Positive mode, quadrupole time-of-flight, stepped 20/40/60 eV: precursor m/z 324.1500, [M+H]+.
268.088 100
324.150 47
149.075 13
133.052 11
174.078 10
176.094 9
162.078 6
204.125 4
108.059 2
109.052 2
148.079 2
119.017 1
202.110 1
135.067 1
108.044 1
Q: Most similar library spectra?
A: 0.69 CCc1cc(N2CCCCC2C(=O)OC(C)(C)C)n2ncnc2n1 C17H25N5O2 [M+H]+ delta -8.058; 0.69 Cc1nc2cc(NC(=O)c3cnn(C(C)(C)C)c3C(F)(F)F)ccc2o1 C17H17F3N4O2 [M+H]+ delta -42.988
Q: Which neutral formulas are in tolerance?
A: C11H20ClF2N7 (-3.0 ppm), C14H21N5O2S (+3.5 ppm), C12H23FN3O4P (+5.3 ppm); 36 CHNOPSFCl formulas within 10 ppm
Q: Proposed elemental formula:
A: C14H21N5O2S
Q: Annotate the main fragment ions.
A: 268.088 C10H14N5O2S+, 204.125 C10H14N5+, 176.094 C8H10N5+, 174.078 C8H8N5+, 162.078 C7H8N5+, 133.052 C6H5N4+
Q: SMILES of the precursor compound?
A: Cc1nc(N2CCS(=O)(=O)CC2)c2cnn(C(C)(C)C)c2n1
Q: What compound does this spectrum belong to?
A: 4-{1-tert-butyl-6-methyl-1H-pyrazolo[3,4-d]pyrimidin-4-yl}-1lambda6-thiomorpholine-1,1-dione
